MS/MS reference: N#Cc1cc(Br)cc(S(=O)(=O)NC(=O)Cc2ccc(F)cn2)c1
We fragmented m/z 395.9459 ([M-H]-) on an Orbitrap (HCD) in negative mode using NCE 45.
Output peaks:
MZ: 41.9981; 63.9619; 78.9184; 110.0406; 115.0297; 116.0137; 179.9448; 194.9557; 195.9397; 205.9785; 243.9067; 258.9176
Relative: 0.12; 0.07; 0.60; 0.08; 0.05; 0.02; 0.06; 0.33; 1.00; 0.04; 0.03; 0.30
